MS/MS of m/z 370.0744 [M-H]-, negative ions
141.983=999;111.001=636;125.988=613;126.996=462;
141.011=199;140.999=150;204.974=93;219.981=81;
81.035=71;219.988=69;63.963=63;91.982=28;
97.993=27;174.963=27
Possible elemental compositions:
C14H18ClN5O3S (-0.6 ppm), C17H13F4NO4 (+9.7 ppm), C17H22ClNO2S2 (+9.8 ppm); 130 CHNOPSFCl formulas within 10 ppm
Proposed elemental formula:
C14H18ClN5O3S
So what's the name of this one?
1-(5-chloro-2-methoxybenzenesulfonyl)-4-[(1H-1,2,4-triazol-3-yl)methyl]piperazine
SMILES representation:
COc1ccc(Cl)cc1S(=O)(=O)N1CCN(Cc2nc[nH]n2)CC1
Which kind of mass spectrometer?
Bruker timsTOF Pro 2
Collision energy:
60 eV
CCS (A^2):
174.4
